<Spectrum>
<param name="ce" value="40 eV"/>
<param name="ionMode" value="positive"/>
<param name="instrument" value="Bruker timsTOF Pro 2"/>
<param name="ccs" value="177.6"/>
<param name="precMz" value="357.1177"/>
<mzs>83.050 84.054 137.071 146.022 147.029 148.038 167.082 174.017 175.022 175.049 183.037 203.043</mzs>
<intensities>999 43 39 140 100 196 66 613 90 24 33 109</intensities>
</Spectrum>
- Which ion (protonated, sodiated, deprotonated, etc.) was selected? [M+H]+
- What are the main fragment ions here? 203.043 C8H6F3N2O+, 174.017 C7H3F3NO+, 148.038 C6H5F3N+, 146.022 C6H3F3N+, 137.071 C7H9N2O+, 83.050 C5H7O+
- The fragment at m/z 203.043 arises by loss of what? C7H10N2O2
- Formula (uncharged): C15H15F3N4O3
- Groups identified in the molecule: amide, pyridine, trifluoromethyl
- Proposed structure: Cc1noc(C2OCCC2CNC(=O)c2ccncc2C(F)(F)F)n1
